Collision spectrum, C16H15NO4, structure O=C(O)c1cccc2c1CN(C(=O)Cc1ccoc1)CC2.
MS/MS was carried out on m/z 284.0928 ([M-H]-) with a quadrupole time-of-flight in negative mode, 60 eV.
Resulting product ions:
strong (>30%): 79.0185 [C5H3O-] 103.0552 [C8H7-] 107.0137 [C6H3O2-]
medium (5-30%): 102.0476 [C8H6-] 116.0503 [C8H6N-] 128.0509 [C9H6N-] 130.0682 [C9H8N-] 165.0585 [C12H7N-] 166.0667 [C12H8N-]
weak (<5%): 83.0502 [C5H7O-] 95.0324 115.0564 [C9H7-] 124.0394 [C6H6NO2-] 143.0482 144.0441 [C9H6NO-] 165.0705 170.0612 [C11H8NO-] 184.0774 [C12H10NO-] 210.0941 [C14H12NO-]
